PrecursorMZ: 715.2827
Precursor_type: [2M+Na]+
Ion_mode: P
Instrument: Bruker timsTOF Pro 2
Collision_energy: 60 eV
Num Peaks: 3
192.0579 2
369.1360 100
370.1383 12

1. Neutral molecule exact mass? 346.1463
2. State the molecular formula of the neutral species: C17H22N4O2S
3. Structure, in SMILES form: COc1ccccc1C(C)NC(=O)N1CCN(c2nccs2)CC1
